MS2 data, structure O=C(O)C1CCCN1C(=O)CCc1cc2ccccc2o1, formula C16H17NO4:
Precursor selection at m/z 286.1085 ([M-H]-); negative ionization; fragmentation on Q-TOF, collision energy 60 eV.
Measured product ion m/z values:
mz=114.056, relInt=100, annotation=C5H8NO2-; mz=143.050, relInt=16, annotation=C10H7O-; mz=117.034, relInt=13, annotation=C8H5O-; mz=108.046, relInt=8, annotation=C6H6NO-; mz=145.067, relInt=4, annotation=C10H9O-; mz=93.034, relInt=4, annotation=C6H5O-; mz=136.076, relInt=2, annotation=C8H10NO-
